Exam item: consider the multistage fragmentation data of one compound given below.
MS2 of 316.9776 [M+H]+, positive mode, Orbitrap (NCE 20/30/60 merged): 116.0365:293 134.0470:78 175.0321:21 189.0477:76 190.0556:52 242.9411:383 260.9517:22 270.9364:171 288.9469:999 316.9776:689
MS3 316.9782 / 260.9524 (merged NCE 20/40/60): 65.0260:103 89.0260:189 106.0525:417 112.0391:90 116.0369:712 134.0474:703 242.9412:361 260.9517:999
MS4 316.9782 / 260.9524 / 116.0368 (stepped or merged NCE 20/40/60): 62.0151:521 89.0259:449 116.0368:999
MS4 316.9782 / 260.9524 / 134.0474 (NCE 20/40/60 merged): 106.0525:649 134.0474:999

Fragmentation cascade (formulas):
C10H10IN2O2+, minus C3H4O gives C7H6IN2O+, minus H2IO gives C7H4N2+
C10H10IN2O2+, minus C3H4O gives C7H6IN2O+, minus I gives C7H6N2O+
Q: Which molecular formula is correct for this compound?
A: C10H9IN2O2
Q: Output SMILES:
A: CCOC(=O)c1cccn2c(I)cnc12
Q: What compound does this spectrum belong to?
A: ethyl 3-iodoimidazo[1,2-a]pyridine-8-carboxylate
